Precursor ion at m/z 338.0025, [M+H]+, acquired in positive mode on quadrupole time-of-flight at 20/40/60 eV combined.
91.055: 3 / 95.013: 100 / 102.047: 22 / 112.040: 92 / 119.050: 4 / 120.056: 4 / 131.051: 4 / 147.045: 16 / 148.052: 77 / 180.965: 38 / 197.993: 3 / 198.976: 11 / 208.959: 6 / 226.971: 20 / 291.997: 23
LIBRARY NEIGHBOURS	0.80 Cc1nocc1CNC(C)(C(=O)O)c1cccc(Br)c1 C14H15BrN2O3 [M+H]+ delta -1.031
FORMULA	C14H12BrNO4
FRAGMENTS	291.997 C13H11BrNO2+; 180.965 C8H6Br+; 148.052 C9H8O2+; 112.040 C5H6NO2+; 95.013 C5H3O2+
NEUTRAL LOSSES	CH2O2 (formic acid (or H2O + CO)) to 291.997
RDBE	9
SMILES	CC(NC(=O)c1ccco1)(C(=O)O)c1cccc(Br)c1
